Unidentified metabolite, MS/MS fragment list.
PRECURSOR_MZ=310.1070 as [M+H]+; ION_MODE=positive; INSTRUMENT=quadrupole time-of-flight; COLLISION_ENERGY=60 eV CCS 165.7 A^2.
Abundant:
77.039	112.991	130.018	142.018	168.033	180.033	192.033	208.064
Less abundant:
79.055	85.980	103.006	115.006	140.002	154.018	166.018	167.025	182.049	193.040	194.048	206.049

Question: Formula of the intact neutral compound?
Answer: C13H16ClN5O2
Question: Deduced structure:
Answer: Cc1noc(CC2(O)CCCN(c3ncc(Cl)cn3)C2)n1
